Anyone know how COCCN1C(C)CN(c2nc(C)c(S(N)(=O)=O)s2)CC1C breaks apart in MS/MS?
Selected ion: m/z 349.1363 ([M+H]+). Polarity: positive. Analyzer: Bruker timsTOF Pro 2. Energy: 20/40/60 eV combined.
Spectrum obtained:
S, >30%: 349.1373
M, 5-30%: 84.0810 116.1079 234.0371 274.0683
W, <5%: 206.0114 218.0055
